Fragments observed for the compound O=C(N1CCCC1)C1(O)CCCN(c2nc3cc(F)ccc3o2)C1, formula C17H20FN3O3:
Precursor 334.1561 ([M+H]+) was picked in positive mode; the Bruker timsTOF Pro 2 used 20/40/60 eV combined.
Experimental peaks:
mass	Rel. Int.
72.0819	4
98.0607	9
111.0248	3
138.0357	4
151.0418	2
152.0470	3
153.0470	3
165.0467	43
179.0623	14
207.0573	6
235.0886	92
245.0728	3
263.0836	11
334.1572	100
